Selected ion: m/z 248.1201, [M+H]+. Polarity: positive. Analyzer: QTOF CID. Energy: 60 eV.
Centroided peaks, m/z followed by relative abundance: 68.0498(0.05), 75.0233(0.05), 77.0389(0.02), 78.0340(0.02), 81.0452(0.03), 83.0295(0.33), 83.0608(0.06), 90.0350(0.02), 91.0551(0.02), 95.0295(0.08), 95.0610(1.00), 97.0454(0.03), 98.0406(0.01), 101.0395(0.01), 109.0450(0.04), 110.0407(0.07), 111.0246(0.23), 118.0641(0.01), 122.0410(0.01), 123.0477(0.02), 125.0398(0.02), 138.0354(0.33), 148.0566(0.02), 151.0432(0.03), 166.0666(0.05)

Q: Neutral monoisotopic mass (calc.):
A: 247.1121
Q: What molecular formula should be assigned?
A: C13H14FN3O
Q: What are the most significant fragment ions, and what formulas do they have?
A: 138.0354 C7H5FNO+, 111.0246 C6H4FO+, 83.0295 C5H4F+
Q: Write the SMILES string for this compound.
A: Cn1nccc1CN1CCOc2ccc(F)cc21
